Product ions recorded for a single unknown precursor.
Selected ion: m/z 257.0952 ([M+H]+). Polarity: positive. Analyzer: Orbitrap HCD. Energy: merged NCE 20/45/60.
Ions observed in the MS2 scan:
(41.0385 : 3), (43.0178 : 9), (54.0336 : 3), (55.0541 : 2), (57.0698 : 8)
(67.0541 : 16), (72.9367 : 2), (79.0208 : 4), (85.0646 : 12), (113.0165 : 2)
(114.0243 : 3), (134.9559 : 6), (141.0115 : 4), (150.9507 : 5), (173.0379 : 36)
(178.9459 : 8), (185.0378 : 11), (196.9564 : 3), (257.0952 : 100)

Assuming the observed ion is [M+H]+, M is 257.0952 - 1.0073 = 256.0879 Da.
Note: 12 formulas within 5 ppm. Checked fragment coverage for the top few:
C11H16N2O3S -0.9 ppm, 83%
C9H18FO5P +1.3 ppm, 78%
C9H10F2N6O -1.9 ppm, 73%
C6H17ClN6OS +2.4 ppm, 78%
C19H12O -3.5 ppm, 71%
m/z 54.0336 fits C3H4N+ from C11H16N2O3S but has no sub-formula in C9H18FO5P.
Final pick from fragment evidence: C11H16N2O3S, at -0.9 ppm, RDBE 5.
Taking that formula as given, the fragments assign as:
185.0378 C7H9N2O2S+, loss of C4H8O
173.0379 C6H9N2O2S+, loss of C5H8O
141.0115 C5H5N2OS+, loss of C6H12O2
85.0646 C5H9O+, loss of C6H8N2O2S
67.0541 C5H7+, loss of C6H10N2O3S
57.0698 C4H9+, loss of C7H8N2O3S; butyl cation
43.0178 C2H3O+, loss of C9H14N2O2S
Everything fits COC(=O)c1sc(NCC2CCCO2)nc1C, a C11H16N2O3S molecule.
